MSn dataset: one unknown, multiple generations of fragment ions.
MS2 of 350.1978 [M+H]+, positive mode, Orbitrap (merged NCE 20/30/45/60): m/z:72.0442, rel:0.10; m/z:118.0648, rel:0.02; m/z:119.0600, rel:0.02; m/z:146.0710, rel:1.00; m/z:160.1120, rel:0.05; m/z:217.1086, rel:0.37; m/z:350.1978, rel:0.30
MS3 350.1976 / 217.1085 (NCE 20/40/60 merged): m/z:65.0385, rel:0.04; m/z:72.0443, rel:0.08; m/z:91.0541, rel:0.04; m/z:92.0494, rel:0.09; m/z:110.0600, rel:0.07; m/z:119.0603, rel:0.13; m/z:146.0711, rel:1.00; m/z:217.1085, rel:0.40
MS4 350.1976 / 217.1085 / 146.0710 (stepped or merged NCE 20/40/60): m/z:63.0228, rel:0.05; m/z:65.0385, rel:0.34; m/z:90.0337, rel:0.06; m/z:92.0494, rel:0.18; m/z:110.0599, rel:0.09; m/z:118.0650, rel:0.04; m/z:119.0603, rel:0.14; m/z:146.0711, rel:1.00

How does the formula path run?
C20H24N5O+, minus C9H11N gives C11H13N4O+, minus C3H5NO gives C8H8N3+
{"formula": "C20H23N5O", "smiles": "Cc1cnc2c(cnn2CC(=O)NCCN2CCc3ccccc3C2)c1"}
